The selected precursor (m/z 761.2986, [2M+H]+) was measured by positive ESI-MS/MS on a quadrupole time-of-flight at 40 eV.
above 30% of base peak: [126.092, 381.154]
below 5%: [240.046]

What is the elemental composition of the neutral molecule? C18H19F3N4O2
Compound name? N-[5-oxo-1-(propan-2-yl)pyrrolidin-3-yl]-3-[5-(trifluoromethyl)-1H-pyrazol-1-yl]benzamide
Putative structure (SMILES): CC(C)N1CC(NC(=O)c2cccc(-n3nccc3C(F)(F)F)c2)CC1=O
